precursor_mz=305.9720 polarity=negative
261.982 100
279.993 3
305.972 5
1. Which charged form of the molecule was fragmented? [M-H]-
2. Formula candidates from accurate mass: C7H4Cl2FN7O2 (+1.7 ppm), C13H7ClNO4P (-2.8 ppm), C14H7Cl2NO3 (-3.3 ppm); 28 CHNOPSFCl formulas within 5 ppm
3. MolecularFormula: C14H7Cl2NO3
4. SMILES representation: O=C(O)c1ccc2nc(-c3cc(Cl)cc(Cl)c3)oc2c1
5. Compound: Tafamidis
6. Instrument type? Orbitrap ID-X
7. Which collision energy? NCE 30
